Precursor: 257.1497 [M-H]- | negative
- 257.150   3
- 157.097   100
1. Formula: C12H22N2O4
2. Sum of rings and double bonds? 3
3. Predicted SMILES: CC(C)(C)OC(=O)N1CCC(C(N)C(=O)O)CC1
4. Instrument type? Orbitrap ID-X
5. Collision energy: NCE 45
